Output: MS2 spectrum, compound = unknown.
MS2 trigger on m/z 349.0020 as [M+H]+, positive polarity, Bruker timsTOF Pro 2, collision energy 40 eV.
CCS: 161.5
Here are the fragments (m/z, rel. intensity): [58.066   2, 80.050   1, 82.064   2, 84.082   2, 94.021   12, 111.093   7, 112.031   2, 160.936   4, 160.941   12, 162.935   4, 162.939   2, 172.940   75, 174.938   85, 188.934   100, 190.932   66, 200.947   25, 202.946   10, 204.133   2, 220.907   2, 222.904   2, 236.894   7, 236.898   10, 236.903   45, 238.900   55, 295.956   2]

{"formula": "C12H14BrFN2O2S", "smiles": "CCN(CC(C)C#N)S(=O)(=O)c1ccc(Br)cc1F"}
